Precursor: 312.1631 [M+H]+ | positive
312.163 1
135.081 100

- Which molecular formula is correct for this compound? C16H25NO3S
- Identify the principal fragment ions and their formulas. 135.081 C9H11O+
- What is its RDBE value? 5
- Which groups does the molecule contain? sulfone, methoxy, tertiary amine, benzene ring
- Resolved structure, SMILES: COc1ccc(CN2CCC(C)(C)S(=O)(=O)CC2)cc1C
- Instrument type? Bruker timsTOF Pro 2
- Collision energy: 20 eV
- CCS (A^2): 174.1
